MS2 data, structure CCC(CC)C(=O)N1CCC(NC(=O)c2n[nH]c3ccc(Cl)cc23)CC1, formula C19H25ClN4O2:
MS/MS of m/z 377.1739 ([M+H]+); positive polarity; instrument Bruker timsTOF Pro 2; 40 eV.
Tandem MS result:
# abundant (over 30%)
84.082 [C5H10N+] 179.001 [C8H4ClN2O+] 279.102 [C13H16ClN4O+]
# less abundant (5 to 30%)
196.028 [C8H7ClN3O+] 208.029 [C9H7ClN3O+] 262.075 [C13H13ClN3O+]
# low abundance (up to 5%)
71.087 [C5H11+]
